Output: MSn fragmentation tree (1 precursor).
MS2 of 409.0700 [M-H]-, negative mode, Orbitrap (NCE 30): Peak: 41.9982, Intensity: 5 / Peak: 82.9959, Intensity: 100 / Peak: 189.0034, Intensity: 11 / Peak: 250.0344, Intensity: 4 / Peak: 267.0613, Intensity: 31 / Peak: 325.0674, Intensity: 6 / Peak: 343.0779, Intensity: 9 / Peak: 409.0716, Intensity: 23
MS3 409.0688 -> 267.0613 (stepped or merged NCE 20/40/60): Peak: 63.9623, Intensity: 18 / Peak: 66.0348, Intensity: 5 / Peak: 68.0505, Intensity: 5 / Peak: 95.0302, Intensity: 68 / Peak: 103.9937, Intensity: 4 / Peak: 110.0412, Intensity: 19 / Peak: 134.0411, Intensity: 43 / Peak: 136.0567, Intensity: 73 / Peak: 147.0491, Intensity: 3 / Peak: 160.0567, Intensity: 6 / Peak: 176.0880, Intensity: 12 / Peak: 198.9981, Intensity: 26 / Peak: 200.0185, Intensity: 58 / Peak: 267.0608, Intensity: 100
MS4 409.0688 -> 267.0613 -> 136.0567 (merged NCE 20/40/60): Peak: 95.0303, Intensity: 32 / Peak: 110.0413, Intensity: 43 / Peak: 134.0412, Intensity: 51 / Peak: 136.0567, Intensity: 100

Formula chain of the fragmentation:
C18H18FN2O4S2- -(C6H6O2S)-> C12H12FN2O2S-
formula	C18H19FN2O4S2
smiles	COc1ccc(F)cc1S(=O)(=O)N1CC2CC1CC2NC(=O)c1cccs1
